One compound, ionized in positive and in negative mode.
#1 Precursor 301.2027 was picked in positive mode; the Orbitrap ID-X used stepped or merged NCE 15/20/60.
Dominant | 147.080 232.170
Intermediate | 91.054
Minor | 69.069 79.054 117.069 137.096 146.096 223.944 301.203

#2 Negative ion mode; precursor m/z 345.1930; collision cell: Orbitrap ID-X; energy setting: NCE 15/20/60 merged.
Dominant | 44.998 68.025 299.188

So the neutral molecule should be 300.1954 from 301.2027 as [M+H]+, 300.1948 from 345.1930 as [M+HCOO]-.
Write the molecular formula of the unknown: C17H24N4O
Annotated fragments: from the [M+HCOO]- precursor, 299.188 C17H23N4O-, 68.025 C2H2N3-
2D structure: CCCc1ccc(C(=O)NC(Cn2ccnn2)C(C)C)cc1
